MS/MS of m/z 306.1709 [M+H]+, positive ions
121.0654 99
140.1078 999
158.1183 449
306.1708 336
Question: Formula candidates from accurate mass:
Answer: C17H23NO4 (+3.0 ppm), C17H24ClN3 (-7.4 ppm), C14H27NO4S (-8.0 ppm), C8H22F3N7S (+8.8 ppm); 18 CHNOPSFCl formulas within 10 ppm
Question: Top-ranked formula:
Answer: C17H23NO4
Question: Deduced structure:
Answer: C1CCCN(C(=O)Cc2cccc(OC)c2)C1CCC(=O)O
Question: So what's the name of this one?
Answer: 3-{1-[2-(3-methoxyphenyl)acetyl]piperidin-2-yl}propanoic acid
Question: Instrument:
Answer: Bruker timsTOF Pro 2
Question: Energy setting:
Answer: 20 eV
Question: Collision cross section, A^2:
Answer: 171.7
